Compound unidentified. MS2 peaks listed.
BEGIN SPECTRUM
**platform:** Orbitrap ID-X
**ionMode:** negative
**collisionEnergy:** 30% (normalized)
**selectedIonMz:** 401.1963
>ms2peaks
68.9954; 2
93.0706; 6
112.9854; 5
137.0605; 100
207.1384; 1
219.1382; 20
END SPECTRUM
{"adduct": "[M-H]-", "formula": "C23H30O6", "smiles": "CC=CC=CC=CC(=O)OC1C=C(C=O)C(O)(C(=O)O)C2(C)CCCC(C)(C)C12", "name": "Ustusoic acid B", "reported_from": "Aspergillus ustus"}
